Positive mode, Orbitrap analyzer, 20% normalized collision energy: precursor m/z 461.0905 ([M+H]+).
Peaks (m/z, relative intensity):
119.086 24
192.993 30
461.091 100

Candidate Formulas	C24H17FN4OS2 (+1.0 ppm), C21H15F3N4O3S (+3.3 ppm), C14H24F4O8S2 (-3.6 ppm), C19H17F5N4S2 (+3.8 ppm), C18H19ClF6N2OS (+4.7 ppm); 208 CHNOPSFCl formulas within 5 ppm
Formula	C21H15F3N4O3S
Fragments	192.993 C7H4F3OS+
Class	Benzenoids > Benzene and substituted derivatives > Trifluoromethylbenzenes
Groups	amide, sulfone, benzene ring, pyridine, pyrazole, trifluoromethyl
Smiles	O=C(NCc1ccc(S(=O)(=O)c2cccc(C(F)(F)F)c2)cc1)c1cnc2[nH]ncc2c1
